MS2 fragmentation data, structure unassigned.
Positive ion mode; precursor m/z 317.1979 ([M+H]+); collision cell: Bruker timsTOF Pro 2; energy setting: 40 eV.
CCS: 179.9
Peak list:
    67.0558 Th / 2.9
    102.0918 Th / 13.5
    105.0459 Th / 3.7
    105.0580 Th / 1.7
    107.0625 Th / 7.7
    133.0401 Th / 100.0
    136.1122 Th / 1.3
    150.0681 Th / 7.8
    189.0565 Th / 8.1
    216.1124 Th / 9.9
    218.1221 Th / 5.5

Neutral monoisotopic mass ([M+H]+): 317.1979 - 1.0073 = 316.1906 Da
The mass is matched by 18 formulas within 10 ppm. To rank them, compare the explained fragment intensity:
C17H24N4O2 +2.2 ppm, 94%
C10H21FN10O +7.1 ppm, 92%
C12H22F2N8 -9.3 ppm, 89%
C12H24F4N4O +6.3 ppm, 82%
C17H24N4O2 accounts for the largest share of fragment intensity and is selected (+2.2 ppm, RDBE 8).
Working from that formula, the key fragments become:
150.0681 C7H8N3O+, loss of C10H17NO
133.0401 C7H5N2O+, loss of C10H20N2O
107.0625 C6H7N2+, loss of C11H18N2O2
105.0459 C6H5N2+, loss of C11H20N2O2
102.0918 C5H12NO+, loss of C12H13N3O
These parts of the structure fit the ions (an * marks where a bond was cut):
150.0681 *NC(=O)c1ccc(C#N)n1C
133.0401 *C(=O)c1ccc(C#N)n1C
107.0625 *c1ccc(C#N)n1C
105.0459 *c1ccc(C#N)n1C
Taken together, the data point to COC1CCN(C2CCCC2NC(=O)c2ccc(C#N)n2C)C1 (C17H24N4O2).
